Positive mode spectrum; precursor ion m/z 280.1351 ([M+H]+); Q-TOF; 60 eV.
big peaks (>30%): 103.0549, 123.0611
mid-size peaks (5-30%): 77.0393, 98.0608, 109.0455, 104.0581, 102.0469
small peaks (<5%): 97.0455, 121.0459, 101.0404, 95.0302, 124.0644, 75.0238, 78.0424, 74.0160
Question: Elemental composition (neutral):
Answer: C15H18FNO3
Question: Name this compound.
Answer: (1s,3s)-3-[3-(4-fluorophenyl)butanamido]cyclobutane-1-carboxylic acid
Question: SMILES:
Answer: CC(CC(=O)NC1CC(C(=O)O)C1)c1ccc(F)cc1
